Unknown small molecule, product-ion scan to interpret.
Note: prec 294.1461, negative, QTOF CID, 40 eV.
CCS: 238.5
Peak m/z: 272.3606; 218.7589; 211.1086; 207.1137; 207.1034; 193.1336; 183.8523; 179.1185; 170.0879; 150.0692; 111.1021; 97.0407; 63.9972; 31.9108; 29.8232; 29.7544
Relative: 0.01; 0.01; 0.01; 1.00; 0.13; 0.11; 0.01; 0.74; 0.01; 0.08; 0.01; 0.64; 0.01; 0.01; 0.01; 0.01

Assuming [M+HCOO]-, what neutral mass results? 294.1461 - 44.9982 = 249.1479 Da.
Mass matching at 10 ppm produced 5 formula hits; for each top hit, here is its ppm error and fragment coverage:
C13H19N3O2 +0.7 ppm, 96%
C10H20FN3O3 -3.9 ppm, 31%
C8H20ClN7 +4.1 ppm, 66%
C11H24NO3P -6.0 ppm, 92%
C12H24ClNO2 -6.7 ppm, 43%
Consensus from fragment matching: C13H19N3O2 (+0.7 ppm error, RDBE 6).
Interpreting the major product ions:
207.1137 C11H15N2O2-, loss of C3H5NO2
150.0692 C7H8N3O-, loss of C7H12O3
97.0407 C4H5N2O-, loss of C10H15NO3
Parts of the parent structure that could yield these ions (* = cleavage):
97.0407 *Nc1conc1C
The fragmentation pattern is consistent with Cc1nocc1NC(=O)NC1CC12CCCCC2, formula C13H19N3O2.
